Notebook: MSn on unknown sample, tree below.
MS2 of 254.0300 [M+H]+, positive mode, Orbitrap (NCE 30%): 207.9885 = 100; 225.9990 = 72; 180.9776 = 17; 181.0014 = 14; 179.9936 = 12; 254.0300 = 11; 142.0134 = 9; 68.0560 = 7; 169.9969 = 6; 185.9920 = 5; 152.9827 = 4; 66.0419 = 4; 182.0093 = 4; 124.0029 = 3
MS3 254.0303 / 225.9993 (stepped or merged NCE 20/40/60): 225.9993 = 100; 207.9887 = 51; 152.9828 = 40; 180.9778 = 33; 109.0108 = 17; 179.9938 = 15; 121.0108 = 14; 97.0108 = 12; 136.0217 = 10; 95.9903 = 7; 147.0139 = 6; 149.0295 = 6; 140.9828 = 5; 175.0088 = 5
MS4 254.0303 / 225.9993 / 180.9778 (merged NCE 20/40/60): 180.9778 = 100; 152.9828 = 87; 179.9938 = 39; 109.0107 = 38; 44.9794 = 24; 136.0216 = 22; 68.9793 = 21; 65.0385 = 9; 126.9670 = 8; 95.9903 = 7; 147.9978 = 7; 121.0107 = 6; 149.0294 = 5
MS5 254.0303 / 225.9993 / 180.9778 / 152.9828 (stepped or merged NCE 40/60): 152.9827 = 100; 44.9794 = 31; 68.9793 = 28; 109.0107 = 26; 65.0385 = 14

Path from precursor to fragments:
C11H12NO2S2+, minus C2H4 gives C9H8NO2S2+, minus CH3NO gives C8H5OS2+, minus CO gives C7H5S2+
{"formula": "C11H11NO2S2", "smiles": "CCOC(=O)c1c(-c2cccs2)csc1N"}
